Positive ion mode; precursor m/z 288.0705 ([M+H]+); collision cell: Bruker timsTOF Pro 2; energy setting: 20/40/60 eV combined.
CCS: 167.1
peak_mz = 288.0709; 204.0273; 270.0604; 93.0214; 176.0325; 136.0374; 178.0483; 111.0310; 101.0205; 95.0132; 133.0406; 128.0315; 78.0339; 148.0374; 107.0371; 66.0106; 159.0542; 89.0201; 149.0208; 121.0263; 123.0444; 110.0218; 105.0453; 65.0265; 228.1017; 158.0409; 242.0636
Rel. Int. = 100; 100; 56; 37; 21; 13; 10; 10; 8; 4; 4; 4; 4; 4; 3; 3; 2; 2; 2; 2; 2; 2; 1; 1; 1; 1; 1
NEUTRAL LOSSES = H2O (water) to 270.0604
FORMULA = C10H8F3N5O2
SMILES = n1cc(C(=O)Nc2nnc[nH]2)ccc1OCC(F)(F)F
